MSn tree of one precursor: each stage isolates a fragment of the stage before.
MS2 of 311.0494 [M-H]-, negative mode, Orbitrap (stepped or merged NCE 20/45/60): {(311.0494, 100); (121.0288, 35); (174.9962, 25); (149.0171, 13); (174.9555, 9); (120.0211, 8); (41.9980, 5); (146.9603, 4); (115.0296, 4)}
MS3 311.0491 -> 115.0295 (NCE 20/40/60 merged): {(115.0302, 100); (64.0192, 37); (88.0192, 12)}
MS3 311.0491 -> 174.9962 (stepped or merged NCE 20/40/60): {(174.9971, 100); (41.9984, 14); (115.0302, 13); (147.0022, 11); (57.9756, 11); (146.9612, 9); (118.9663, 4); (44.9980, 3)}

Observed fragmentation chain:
C16H11N2O3S- -(C8H8O2)-> C8H3N2OS-
Based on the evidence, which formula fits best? C16H12N2O3S
Predicted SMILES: COC(=O)c1ccc(C(=O)Nc2ccc3scnc3c2)cc1
